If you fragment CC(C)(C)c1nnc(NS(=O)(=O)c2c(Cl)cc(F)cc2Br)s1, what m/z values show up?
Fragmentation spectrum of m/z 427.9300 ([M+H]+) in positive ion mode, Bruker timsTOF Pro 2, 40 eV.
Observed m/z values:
m/z & интенсивность \\
69.070 & 2 \\
82.066 & 4 \\
98.085 & 14 \\
101.043 & 3 \\
115.019 & 3 \\
142.044 & 39 \\
157.067 & 100 \\
206.901 & 4 \\
222.891 & 3 \\
222.896 & 4 \\
272.859 & 2 \\
427.935 & 2 \\
CCS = 179.8
